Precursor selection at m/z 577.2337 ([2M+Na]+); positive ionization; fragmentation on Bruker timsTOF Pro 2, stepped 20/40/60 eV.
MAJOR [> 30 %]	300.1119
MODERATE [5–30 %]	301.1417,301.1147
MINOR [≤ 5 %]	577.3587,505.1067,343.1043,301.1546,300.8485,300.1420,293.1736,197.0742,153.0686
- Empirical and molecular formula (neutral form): C17H15N3O
- Which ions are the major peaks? 300.1119 C17H15N3NaO+
- Structure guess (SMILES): CCNc1oc(Cc2cccc3ccccc23)nc1C#N
